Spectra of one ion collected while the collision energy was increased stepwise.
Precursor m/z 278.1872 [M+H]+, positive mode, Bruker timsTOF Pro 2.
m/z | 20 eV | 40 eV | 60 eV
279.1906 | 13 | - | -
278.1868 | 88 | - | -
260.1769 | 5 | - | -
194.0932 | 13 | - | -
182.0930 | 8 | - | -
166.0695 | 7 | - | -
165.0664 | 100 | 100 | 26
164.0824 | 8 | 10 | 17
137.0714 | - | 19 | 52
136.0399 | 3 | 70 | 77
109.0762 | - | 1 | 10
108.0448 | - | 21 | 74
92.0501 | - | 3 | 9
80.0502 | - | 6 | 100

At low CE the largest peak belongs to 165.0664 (C8H9N2O2+); by high CE, 80.0502 (C5H6N+) is largest.
FRAGMENTS: 194.0932 C9H12N3O2+; 165.0664 C8H9N2O2+; 164.0824 C8H10N3O+; 137.0714 C7H9N2O+; 136.0399 C7H6NO2+; 109.0762 C6H9N2+; 108.0448 C6H6NO+; 80.0502 C5H6N+
FORMULA: C15H23N3O2
SMILES: Cc1nn(C)c(=O)c(C(=O)N2CCC(C)CC2C)c1C
NAME: 4-(2,4-dimethylpiperidine-1-carbonyl)-2,5,6-trimethyl-2,3-dihydropyridazin-3-one
